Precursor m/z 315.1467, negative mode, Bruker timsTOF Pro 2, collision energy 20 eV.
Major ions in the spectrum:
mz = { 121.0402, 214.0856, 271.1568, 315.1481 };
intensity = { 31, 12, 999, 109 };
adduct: [M-H]-
neutral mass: 316.1535
precursor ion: C16H19N4O3-
neutral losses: CO2 (carbon dioxide) to 271.1568
formula: C16H20N4O3
smiles: Cn1cc(C(NC(=O)c2cccc(C(=O)O)n2)C(C)(C)C)cn1
